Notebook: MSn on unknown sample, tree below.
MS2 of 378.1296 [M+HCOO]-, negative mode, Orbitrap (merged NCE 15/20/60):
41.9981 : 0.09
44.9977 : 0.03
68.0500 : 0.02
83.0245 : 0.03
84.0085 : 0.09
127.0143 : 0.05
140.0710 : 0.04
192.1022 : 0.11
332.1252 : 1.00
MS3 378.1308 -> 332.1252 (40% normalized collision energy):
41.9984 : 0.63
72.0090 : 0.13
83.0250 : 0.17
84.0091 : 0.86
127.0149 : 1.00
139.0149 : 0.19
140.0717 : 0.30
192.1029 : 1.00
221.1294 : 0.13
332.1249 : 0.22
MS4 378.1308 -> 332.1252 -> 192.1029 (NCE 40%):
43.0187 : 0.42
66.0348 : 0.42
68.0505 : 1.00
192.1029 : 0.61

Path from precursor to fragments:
C17H20N3O7- -(CH2O2)-> C16H18N3O5- -(C5H4N2O3)-> C11H14NO2-
{"formula": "C16H19N3O5", "smiles": "c1(C(=O)N2CC3C(C2)C3NC(=O)C2CC3CCC2O3)coc(=O)[nH]1"}
